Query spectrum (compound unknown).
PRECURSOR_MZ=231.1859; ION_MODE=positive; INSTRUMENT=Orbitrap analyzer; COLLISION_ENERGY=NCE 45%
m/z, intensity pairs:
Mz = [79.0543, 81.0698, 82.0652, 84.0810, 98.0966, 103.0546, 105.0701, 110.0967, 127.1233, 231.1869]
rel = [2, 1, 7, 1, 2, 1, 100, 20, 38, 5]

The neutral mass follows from [M+H]+ as 231.1859 - 1.0073 = 230.1786 Da.
5 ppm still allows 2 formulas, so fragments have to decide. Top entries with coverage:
C15H22N2 +1.4 ppm, 100%
C12H23FN2O -3.6 ppm, 40%
C15H22N2 accounts for the largest share of fragment intensity and is selected (+1.4 ppm, RDBE 6).
Here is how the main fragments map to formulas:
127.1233 C7H15N2+, loss of C8H8
110.0967 C7H12N+, loss of C8H11N
105.0701 C8H9+, loss of C7H14N2
82.0652 C5H8N+, loss of C10H15N
Assigned: (R)-N-((S)-1-phenylethyl)quinuclidin-3-amine / C15H22N2 / CC(NC1CN2CCC1CC2)c1ccccc1
